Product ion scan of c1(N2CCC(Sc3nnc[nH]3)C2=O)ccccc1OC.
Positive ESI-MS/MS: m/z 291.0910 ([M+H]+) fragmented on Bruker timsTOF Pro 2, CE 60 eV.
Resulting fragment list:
[77.039,10] = C6H5+
[91.055,6] = C7H7+
[93.058,9] = C6H7N+
[120.045,100] = C7H6NO+
[121.053,78]
[130.066,10] = C9H8N+
[136.077,29] = C8H10NO+
[146.061,9] = C9H8NO+
